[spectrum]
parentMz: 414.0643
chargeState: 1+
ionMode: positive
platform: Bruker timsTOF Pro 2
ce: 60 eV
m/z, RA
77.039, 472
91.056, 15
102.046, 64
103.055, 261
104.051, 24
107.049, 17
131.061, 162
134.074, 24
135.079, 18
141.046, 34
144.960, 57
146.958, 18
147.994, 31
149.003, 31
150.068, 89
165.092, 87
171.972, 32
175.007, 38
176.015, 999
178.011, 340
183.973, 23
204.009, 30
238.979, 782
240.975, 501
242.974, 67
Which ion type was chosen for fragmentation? [M+H]+. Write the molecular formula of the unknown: C18H13Cl2N7O. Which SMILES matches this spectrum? O=C(NC(c1ccccc1)c1nn[nH]n1)c1ccn(-c2ccc(Cl)cc2Cl)n1. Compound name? rel-1-(2,4-dichlorophenyl)-N-[(R)-phenyl(1H-1,2,3,4-tetrazol-5-yl)methyl]-1H-pyrazole-3-carboxamide.
